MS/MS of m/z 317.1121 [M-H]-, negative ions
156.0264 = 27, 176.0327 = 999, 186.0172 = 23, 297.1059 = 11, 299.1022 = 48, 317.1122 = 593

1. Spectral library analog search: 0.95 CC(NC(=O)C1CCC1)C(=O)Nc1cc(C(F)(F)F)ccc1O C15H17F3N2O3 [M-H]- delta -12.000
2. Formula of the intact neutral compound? C14H17F3N2O3
3. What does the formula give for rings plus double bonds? 6
4. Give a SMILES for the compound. CC(C)(C)C(=O)NCC(=O)Nc1cc(C(F)(F)F)ccc1O
5. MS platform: Bruker timsTOF Pro 2
6. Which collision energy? 20 eV
7. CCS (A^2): 172.7
